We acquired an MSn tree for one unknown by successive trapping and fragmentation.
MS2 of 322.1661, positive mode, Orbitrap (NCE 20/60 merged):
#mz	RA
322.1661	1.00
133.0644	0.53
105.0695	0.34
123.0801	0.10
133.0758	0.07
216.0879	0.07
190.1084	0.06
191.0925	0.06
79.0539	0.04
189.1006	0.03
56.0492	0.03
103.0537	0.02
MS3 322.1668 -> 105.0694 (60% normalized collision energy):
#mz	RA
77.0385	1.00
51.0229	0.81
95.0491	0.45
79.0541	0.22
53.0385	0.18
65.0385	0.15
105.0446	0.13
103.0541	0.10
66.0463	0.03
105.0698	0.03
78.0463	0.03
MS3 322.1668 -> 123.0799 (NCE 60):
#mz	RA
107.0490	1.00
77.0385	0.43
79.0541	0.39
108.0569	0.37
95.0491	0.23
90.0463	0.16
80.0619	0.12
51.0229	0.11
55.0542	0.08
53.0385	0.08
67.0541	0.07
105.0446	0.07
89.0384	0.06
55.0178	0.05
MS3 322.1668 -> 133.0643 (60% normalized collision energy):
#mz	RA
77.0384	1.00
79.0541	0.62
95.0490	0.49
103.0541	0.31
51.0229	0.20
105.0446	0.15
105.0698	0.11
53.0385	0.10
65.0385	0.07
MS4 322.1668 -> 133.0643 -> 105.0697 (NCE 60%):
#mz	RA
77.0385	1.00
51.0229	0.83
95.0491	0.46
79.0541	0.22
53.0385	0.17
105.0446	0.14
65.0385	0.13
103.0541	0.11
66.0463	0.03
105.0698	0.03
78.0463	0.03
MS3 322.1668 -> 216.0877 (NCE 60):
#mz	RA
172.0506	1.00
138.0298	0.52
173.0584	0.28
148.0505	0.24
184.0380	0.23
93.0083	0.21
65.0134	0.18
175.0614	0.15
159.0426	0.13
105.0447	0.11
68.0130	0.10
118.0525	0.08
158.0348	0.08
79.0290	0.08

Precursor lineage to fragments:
C18H20N5O+ -(C10H11N5O)-> C8H9+
C18H20N5O+ -(C9H11N5)-> C9H9O+ -(CO)-> C8H9+
C18H20N5O+ -(C8H10)-> C10H10N5O+
Selected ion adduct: [M+H]+. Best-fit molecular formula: C18H19N5O. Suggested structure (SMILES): Cc1ccc(C)c(C(=O)Nc2cnc(-n3nc(C)cc3C)nc2)c1.
